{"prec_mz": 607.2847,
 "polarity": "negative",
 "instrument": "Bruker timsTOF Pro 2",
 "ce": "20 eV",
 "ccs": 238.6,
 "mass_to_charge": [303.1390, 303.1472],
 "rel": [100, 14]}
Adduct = [2M-H]-
Neutral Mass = 304.1457
Formula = C13H24N2O4S
Precursor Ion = C26H47N4O8S2-
